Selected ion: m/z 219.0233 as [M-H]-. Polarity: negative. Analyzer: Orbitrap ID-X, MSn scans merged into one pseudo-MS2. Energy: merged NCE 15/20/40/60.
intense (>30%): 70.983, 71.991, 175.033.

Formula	C10H8N2O2S
Groups	carboxylic acid, benzene ring
Name	4-amino-3-phenyl-1,2-thiazole-5-carboxylic acid
Smiles	C(=O)(O)c1snc(-c2ccccc2)c1N
